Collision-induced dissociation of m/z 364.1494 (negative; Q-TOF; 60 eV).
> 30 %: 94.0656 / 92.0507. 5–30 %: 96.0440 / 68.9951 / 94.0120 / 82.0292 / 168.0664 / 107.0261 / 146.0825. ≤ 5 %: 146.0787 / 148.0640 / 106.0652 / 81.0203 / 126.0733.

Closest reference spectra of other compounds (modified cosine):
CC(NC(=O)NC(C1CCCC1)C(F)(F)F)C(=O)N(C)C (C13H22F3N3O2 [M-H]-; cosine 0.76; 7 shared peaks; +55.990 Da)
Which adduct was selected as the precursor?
[M+HCOO]-
Neutral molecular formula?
C14H20F3N3O2
Precursor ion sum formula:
C15H21F3N3O4-
Note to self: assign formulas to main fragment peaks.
96.0440 C5H6NO-; 94.0656 C6H8N-; 92.0507 C6H6N-; 82.0292 C4H4NO-; 68.9951 CF3-
Contained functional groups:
urea, trifluoromethyl
In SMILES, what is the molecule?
Cc1noc(C)c1CNC(=O)NC(C1CCCC1)C(F)(F)F
